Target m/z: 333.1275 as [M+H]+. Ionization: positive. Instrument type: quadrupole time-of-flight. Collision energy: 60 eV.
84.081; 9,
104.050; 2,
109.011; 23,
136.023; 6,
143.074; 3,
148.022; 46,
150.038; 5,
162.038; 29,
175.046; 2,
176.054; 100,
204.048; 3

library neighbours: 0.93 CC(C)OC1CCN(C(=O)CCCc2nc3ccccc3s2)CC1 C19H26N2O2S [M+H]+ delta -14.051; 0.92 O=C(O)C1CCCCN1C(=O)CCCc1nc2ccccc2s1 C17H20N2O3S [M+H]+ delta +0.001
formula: C17H20N2O3S
fragments: 176.054 C10H10NS+, 162.038 C9H8NS+, 148.022 C8H6NS+
groups: carboxylic acid; amide; benzene ring; pyrrolidine; thiazole
smiles: CC1(C(=O)O)CCN(C(=O)CCCc2nc3ccccc3s2)C1
